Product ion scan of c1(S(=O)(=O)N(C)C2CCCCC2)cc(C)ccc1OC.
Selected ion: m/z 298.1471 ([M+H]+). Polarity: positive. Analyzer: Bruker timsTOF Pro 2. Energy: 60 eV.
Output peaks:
65.0375	5	C5H5+
77.0381	25	C6H5+
78.0470	7	C6H6+
91.0548	100	C7H7+
94.0411	2
105.0336	3	C7H5O+
118.9975	2
